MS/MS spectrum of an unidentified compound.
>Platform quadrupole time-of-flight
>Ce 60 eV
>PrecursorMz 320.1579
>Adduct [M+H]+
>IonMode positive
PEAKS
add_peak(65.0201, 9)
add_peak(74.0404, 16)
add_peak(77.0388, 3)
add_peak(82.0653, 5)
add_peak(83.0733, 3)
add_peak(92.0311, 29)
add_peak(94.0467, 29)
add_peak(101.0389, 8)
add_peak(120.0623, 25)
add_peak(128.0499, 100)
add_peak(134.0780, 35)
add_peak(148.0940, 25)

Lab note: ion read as [M+H]+, so M = 320.1579 - 1.0073 = 319.1506 Da.
29 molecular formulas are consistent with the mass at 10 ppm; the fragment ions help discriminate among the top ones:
C7H20F3N9S -2.6 ppm, 64%
C17H19F2N3O +3.1 ppm, 100%
C10H16F3N9 +8.0 ppm, 65%
Preferred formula C17H19F2N3O -- +3.1 ppm, RDBE 9, strongest fragment support.
Fragment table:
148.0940 C7H12F2N+, loss of C10H8N2O
134.0780 C6H10F2N+, loss of C11H10N2O
128.0499 C9H6N+, loss of C8H14F2N2O
120.0623 C5H8F2N+, loss of C12H12N2O
94.0467 C3H6F2N+, loss of C14H14N2O
92.0311 C3H4F2N+, loss of C14H16N2O
82.0653 C5H8N+, loss of C12H12F2N2O
74.0404 C3H5FN+, loss of C14H15FN2O
65.0201 C2H3F2+, loss of C15H17N3O
Fragments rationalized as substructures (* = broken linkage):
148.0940 *CC1CCCN1CC(F)F
134.0780 *C1CCCN1CC(F)F
128.0499 *c1ccc2ccccc2n1
120.0623 *CCCN(*)CC(F)F
The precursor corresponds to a C17H19F2N3O species with structure O=C(NCC1CCCN1CC(F)F)c1ccc2ccccc2n1.
